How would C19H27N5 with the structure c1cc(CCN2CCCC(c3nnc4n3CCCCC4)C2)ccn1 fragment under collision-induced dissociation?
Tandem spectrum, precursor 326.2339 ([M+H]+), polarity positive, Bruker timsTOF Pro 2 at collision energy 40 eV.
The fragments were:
INTENSE, 30-100%: [233.177 [C13H21N4+] 221.176 [C12H21N4+] 190.134 [C11H16N3+] 164.119 [C9H14N3+]]
MODERATE, 5-30%: [192.150 [C11H18N3+] 152.118 [C8H14N3+] 106.066 [C7H8N+] 96.082 [C6H10N+]]
CCS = 178.1
